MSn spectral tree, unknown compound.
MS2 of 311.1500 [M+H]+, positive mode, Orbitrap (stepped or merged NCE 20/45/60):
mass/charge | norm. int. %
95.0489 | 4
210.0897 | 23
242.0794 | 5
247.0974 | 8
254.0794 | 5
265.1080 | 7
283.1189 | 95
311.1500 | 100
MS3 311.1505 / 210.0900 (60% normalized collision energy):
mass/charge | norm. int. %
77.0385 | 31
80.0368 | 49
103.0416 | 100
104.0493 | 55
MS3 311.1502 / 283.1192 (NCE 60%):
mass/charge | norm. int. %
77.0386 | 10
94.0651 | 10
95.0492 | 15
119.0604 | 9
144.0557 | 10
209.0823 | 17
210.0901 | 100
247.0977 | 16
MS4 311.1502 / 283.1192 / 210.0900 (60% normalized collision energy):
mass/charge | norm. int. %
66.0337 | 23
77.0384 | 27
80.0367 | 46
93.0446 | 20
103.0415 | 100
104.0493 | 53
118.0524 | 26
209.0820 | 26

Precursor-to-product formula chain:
C17H19N4O2+, minus C5H9O2 gives C12H10N4+
C17H19N4O2+, minus C2H4 gives C15H15N4O2+, minus C3H5O2 gives C12H10N4+
Formula	C17H18N4O2
Smiles	C(C)OC(=O)c1cnc2nc(-c3ccccc3)nn2c1CCC
Name	ethyl 2-phenyl-7-propyl[1,2,4]triazolo[1,5-a]pyrimidine-6-carboxylate
